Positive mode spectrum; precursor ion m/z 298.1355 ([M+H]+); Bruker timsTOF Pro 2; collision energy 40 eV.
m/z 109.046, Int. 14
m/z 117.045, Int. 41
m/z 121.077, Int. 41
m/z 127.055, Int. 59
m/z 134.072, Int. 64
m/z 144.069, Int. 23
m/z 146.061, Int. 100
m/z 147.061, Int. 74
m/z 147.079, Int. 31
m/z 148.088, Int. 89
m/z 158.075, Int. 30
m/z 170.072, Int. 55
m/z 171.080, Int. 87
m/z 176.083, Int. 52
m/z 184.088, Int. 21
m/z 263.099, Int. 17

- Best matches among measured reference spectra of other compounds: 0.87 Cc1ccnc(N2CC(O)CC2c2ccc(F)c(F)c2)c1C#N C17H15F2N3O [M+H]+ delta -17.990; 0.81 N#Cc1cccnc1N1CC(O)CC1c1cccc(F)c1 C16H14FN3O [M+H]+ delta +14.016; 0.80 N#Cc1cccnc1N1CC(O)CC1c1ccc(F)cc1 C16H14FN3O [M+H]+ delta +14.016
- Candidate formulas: C17H16FN3O (+1.6 ppm), C15H21FNO2P (-3.9 ppm), C17H19N3S (-5.9 ppm), C10H13F2N9 (+6.8 ppm); 27 CHNOPSFCl formulas within 10 ppm
- Give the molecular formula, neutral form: C17H16FN3O
- State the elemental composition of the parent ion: C17H17FN3O+
- Give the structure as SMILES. Cc1ccnc(N2CC(O)CC2c2ccc(F)cc2)c1C#N
